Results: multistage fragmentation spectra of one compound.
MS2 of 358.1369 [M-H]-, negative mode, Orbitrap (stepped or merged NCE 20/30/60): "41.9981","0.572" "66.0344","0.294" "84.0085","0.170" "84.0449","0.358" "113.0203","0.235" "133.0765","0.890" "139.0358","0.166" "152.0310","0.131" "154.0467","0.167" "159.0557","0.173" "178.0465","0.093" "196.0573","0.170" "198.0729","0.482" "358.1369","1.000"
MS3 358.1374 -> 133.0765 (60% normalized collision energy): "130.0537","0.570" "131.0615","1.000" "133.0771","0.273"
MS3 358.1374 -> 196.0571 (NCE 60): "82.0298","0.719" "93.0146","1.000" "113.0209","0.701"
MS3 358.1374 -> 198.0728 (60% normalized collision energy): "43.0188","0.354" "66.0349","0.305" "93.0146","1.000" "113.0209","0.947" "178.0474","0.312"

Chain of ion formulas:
C19H18F2N3O2- -(C11H9F2NO2)-> C8H9N2-
1. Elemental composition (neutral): C19H19F2N3O2
2. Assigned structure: O=C(Nc1ccc2c(n1)CCC2)N1CC(O)CC1c1ccc(F)c(F)c1
